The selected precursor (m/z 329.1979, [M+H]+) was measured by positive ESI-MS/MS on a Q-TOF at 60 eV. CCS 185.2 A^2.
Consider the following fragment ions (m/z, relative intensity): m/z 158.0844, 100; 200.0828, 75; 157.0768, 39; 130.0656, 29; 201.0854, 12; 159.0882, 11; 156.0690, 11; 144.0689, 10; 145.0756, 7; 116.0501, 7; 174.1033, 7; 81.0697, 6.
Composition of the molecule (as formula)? C18H24N4O2
Which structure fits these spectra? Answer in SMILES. COC1CCCCC1NC(=O)NCc1cccc(-n2ccnc2)c1
